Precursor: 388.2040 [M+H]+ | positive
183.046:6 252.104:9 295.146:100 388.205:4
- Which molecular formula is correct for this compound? C21H26FN3O3
- Main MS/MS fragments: 295.146 C15H20FN2O3+, 252.104 C13H15FNO3+, 183.046 C9H8FO3+
- Which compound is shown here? 6-fluoro-2,3-dimethoxy-N-{1-[2-(pyridin-4-yl)ethyl]piperidin-4-yl}benzamide
- In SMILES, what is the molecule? COc1ccc(F)c(C(=O)NC2CCN(CCc3ccncc3)CC2)c1OC
- Instrument: Bruker timsTOF Pro 2
- Energy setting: 20 eV
- Collision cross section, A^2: 189.5
